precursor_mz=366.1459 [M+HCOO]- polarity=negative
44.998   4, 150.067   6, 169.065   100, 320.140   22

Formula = C19H19N3O2
Fragments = 320.140 C19H18N3O2-, 169.065 C12H9O-, 150.067 C7H8N3O-
Smiles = Cc1cc(C(=O)NCCOc2ccccc2-c2ccccc2)n[nH]1
Instrument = Orbitrap ID-X
Collision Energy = NCE 15%
